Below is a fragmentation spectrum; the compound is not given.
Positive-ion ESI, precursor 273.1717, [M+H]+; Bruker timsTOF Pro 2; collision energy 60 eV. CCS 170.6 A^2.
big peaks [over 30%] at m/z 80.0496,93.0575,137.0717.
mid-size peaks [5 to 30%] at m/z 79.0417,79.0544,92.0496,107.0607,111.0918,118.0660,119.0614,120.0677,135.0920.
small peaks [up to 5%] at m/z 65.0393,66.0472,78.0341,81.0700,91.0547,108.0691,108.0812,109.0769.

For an [M+H]+ ion, the uncharged species has mass 273.1717 - 1.0073 = 272.1644 Da.
Searched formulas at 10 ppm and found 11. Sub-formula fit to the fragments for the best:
C12H21FN4O2 -1.6 ppm, 91%
C15H20N4O +2.6 ppm, 100%
C13H25N2O2P -3.5 ppm, 91%
C8H17FN10 +8.3 ppm, 100%
While C15H20N4O and C8H17FN10 explain an equal share of the peaks, the assignment goes to C15H20N4O (+2.6 ppm, RDBE 8).
Breaking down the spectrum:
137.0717 C7H9N2O+, loss of C8H12N2
135.0920 C8H11N2+, loss of C7H10N2O
120.0677 C7H8N2+, loss of C8H13N2O
119.0614 C7H7N2+, loss of C8H14N2O
118.0660 C8H8N+, loss of C7H13N3O
107.0607 C6H7N2+, loss of C9H14N2O
93.0575 C6H7N+, loss of C9H14N3O
80.0496 C5H6N+, loss of C10H15N3O
79.0417 C5H5N+, loss of C10H16N3O
Substructure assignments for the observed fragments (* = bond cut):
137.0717 *C(=O)c1c(C)nn(C)c1C
135.0920 *N(CC)Cc1ccncc1
120.0677 *CN(*)Cc1ccncc1
119.0614 *CN(*)Cc1ccncc1
We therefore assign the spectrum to c1cnccc1CN(CC)C(=O)c1c(C)nn(C)c1C, a compound of formula C15H20N4O.
